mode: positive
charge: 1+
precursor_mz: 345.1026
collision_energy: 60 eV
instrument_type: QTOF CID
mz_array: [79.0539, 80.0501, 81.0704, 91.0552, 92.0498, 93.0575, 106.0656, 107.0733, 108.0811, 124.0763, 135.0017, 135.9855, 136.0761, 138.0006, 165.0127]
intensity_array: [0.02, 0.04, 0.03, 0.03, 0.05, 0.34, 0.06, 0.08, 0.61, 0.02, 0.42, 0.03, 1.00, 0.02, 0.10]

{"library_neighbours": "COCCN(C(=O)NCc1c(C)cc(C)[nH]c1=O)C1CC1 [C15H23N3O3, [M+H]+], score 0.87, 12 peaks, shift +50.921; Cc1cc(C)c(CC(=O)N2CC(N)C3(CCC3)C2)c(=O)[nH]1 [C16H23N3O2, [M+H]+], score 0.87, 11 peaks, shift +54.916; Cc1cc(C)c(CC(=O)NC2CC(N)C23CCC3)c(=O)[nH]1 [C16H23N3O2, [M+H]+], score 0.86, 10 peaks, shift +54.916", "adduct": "[M+H]+", "formula": "C16H16N4O3S", "fragments": "136.0761 C8H10NO+; 135.0017 C6H3N2S+; 108.0811 C7H10N+", "groups": "amide, pyridine, thiophene, pyrimidine", "smiles": "Cc1cc(C)c(CNC(=O)Cn2cnc3sccc3c2=O)c(=O)[nH]1", "name": "N-[(4,6-dimethyl-2-oxo-1,2-dihydropyridin-3-yl)methyl]-2-{4-oxo-3H,4H-thieno[2,3-d]pyrimidin-3-yl}acetamide"}
